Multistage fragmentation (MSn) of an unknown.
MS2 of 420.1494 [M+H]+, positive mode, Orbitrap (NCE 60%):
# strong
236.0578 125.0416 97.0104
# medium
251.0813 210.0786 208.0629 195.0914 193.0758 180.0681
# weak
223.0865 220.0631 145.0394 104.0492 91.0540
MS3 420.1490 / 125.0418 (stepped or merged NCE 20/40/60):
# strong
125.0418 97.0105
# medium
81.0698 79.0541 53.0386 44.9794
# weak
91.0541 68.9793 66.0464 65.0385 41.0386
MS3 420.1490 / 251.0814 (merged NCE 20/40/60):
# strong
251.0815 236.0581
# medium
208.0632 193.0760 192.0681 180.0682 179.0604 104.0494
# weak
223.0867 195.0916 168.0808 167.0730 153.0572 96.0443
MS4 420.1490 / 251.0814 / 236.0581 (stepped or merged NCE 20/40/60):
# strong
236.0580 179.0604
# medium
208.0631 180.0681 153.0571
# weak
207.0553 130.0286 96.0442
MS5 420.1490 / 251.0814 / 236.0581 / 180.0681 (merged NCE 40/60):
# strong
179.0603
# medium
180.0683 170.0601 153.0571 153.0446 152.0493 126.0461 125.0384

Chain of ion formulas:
C22H22N5O2S+, minus C15H13N5O2 gives C7H9S+
1. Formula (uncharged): C22H21N5O2S
2. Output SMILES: CCC(NC(=O)c1nnn(-c2ccccc2OC)c1-c1ccccn1)c1cccs1
